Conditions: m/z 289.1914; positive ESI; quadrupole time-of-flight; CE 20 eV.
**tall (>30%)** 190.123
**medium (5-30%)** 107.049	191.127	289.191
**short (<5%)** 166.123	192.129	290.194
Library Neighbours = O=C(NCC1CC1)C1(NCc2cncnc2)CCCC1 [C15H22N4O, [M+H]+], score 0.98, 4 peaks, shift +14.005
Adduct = [M+H]+
Neutral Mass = 288.1838
Formula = C17H24N2O2
Fragments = 190.123 C12H16NO+, 107.049 C7H7O+
Smiles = c1ccc(O)cc1CNC1(C(=O)NCC2CC2)CCCC1
Name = N-(cyclopropylmethyl)-1-{[(3-hydroxyphenyl)methyl]amino}cyclopentane-1-carboxamide
